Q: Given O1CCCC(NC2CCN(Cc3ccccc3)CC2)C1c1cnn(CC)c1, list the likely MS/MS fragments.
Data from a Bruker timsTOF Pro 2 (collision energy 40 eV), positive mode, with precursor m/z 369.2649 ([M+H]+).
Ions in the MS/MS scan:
Large (> 30 %): 91.0543 [C7H7+], 174.1280 [C12H16N+], 179.1182 [C10H15N2O+]
Medium (5–30 %): 109.0762 [C6H9N2+], 146.0965 [C10H12N+], 151.0871 [C8H11N2O+]
Small (≤ 5 %): 123.0921 [C7H11N2+], 181.1331 [C10H17N2O+]
CCS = 189.1
